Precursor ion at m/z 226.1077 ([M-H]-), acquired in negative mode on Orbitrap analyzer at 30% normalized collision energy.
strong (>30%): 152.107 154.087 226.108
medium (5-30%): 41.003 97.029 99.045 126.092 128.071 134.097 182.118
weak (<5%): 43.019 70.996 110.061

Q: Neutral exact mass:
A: 227.1158
Q: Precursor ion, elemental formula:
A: C11H16NO4-
Q: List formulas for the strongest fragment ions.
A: 182.118 C10H16NO2-, 154.087 C8H12NO2-, 152.107 C9H14NO-, 134.097 C9H12N-, 128.071 C6H10NO2-, 126.092 C7H12NO-, 99.045 C5H7O2-, 97.029 C5H5O2-
Q: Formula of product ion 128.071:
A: C6H10NO2-
Q: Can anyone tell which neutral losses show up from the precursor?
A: CO2 (carbon dioxide) to 182.118
Q: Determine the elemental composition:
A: C11H17NO4
Q: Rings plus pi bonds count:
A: 4
Q: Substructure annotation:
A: carboxylic acid; amide; piperidine
Q: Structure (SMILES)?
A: O=C(O)C1CCCCN1C(=O)C1CCCO1
Q: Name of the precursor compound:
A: 1-(oxolane-2-carbonyl)piperidine-2-carboxylic acid
